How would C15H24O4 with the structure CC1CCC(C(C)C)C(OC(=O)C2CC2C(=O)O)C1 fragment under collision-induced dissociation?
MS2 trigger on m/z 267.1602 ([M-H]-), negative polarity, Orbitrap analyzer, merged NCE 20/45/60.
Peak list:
Peak;M/Z;I(rel);Ion
1;41.003;2.1;C2HO-
2;67.018;59.0;C4H3O-
3;85.029;8.0;C4H5O2-
4;111.008;3.3;C5H3O3-
5;137.096;2.5;C9H13O-
6;151.112;2.2;C10H15O-
7;153.128;17.6;C10H17O-
8;155.143;3.6;C10H19O-
9;267.160;100.0;
